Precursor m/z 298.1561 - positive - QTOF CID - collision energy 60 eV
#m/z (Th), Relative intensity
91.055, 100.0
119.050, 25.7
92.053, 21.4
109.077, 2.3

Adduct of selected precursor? [M+H]+. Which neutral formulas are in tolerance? C17H19N3O2 (+3.7 ppm), C12H19F4N3O (+8.1 ppm), C14H20F5N (-9.3 ppm); 22 CHNOPSFCl formulas within 10 ppm. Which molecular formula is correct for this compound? C17H19N3O2. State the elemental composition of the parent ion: C17H20N3O2+. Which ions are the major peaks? 119.050 C8H7O+; 91.055 C7H7+. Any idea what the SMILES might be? Cc1ccccc1C(=O)NCCC(=O)NCc1ccccn1.
